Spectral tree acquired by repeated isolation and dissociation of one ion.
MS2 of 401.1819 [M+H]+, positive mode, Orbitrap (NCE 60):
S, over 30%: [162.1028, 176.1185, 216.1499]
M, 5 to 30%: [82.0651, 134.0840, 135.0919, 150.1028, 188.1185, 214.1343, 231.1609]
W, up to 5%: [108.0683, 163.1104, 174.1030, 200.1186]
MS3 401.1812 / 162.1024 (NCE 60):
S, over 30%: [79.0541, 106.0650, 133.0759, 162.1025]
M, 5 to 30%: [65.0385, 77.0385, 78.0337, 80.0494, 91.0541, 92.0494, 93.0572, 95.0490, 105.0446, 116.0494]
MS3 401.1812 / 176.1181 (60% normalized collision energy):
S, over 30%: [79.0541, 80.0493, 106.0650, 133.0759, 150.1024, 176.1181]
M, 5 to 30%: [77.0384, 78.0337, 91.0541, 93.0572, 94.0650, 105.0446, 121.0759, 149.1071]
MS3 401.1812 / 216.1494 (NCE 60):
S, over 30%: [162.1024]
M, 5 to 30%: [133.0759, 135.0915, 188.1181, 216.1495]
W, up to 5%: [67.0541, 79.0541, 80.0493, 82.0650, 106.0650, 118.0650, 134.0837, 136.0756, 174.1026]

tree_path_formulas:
C21H26FN4OS+, minus C12H14FNOS gives C9H12N3+
C21H26FN4OS+, minus C11H12FNOS gives C10H14N3+
C21H26FN4OS+, minus C8H8FNOS gives C13H18N3+
So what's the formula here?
C21H25FN4OS
Annotation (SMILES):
O=C(CSc1ccc(F)cc1)NC1CCN(c2cc3c(nn2)CCCC3)CC1
